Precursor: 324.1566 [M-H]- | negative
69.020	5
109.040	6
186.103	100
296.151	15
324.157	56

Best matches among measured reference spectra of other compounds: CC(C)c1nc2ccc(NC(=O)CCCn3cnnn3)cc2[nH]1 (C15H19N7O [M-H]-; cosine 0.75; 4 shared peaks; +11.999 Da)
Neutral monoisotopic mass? 325.1651
Neutral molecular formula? C16H19N7O
Precursor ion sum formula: C16H18N7O-
Structure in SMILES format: O=C(CCCn1cnnn1)N1CCCC1c1nc2ccccc2[nH]1
Which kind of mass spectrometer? Orbitrap ID-X
Collision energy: NCE 20%
